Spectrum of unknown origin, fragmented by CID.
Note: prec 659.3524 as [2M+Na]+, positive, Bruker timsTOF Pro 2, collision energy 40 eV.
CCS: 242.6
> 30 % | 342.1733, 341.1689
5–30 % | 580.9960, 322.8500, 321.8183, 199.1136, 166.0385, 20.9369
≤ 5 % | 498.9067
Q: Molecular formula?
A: C15H22N6O2
Q: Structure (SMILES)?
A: C(c1nc(C(C)C)no1)N1CCCC(c2cc(C(N)=O)[nH]n2)C1
